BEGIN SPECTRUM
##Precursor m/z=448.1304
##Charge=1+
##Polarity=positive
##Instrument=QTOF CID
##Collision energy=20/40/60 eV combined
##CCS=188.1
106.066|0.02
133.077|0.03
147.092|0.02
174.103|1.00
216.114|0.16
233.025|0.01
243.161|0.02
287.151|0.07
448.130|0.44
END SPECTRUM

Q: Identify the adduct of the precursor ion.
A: [M+H]+
Q: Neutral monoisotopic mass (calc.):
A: 447.1229
Q: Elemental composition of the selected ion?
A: C21H24Cl2N5O2+
Q: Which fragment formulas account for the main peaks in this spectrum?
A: 287.151 C15H19N4O2+; 216.114 C12H14N3O+; 174.103 C10H12N3+
Q: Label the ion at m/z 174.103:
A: C10H12N3+
Q: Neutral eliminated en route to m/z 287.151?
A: C6H5Cl2N
Q: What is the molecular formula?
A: C21H23Cl2N5O2
Q: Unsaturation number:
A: 12
Q: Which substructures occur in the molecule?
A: amide; benzene ring; pyrazole; pyrimidine; aryl chloride
Q: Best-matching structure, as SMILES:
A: Cc1cc2nc(C)c(CCC(=O)N(C)CC(=O)Nc3c(Cl)cccc3Cl)c(C)n2n1
